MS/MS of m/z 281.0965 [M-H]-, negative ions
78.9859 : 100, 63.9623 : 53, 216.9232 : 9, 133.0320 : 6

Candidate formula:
C13H18N2O3S
What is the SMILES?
CC(NC(=O)C1(S(C)(=O)=O)CCC1)c1cccnc1
Name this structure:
1-methanesulfonyl-N-[1-(pyridin-3-yl)ethyl]cyclobutane-1-carboxamide
Which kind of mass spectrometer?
Orbitrap ID-X
Energy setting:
NCE 60
